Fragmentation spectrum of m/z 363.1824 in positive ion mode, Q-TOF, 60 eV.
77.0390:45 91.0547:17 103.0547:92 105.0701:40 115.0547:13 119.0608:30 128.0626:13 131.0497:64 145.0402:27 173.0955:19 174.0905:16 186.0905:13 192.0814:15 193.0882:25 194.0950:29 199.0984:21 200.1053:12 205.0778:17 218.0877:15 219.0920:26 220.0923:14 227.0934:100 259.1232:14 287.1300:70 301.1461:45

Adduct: [M+H]+
Formula: C21H22N4O2
Fragments: 301.1461 C19H17N4+; 287.1300 C18H15N4+; 227.0934 C12H11N4O+; 131.0497 C9H7O+; 103.0547 C8H7+
Diagnostic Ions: 91.0547 = benzyl/tropylium, 77.0390 = phenyl
Smiles: COCc1cccc(CC(=O)Nc2cccc(-c3nc(C4CC4)n[nH]3)c2)c1
